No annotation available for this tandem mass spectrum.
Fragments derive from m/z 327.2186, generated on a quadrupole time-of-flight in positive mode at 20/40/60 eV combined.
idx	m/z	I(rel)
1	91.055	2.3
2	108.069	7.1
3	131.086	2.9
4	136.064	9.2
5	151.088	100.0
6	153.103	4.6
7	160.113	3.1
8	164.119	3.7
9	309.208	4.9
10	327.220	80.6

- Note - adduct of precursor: [M+H]+
- Which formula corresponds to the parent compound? C19H26N4O
- What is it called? 1-[(3R,4R)-1-[1-methyl-5-(propan-2-yl)-1H-pyrazole-3-carbonyl]-4-phenylpyrrolidin-3-yl]methanamine
- SMILES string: c1ccccc1C1CN(C(=O)c2cc(C(C)C)n(C)n2)CC1CN
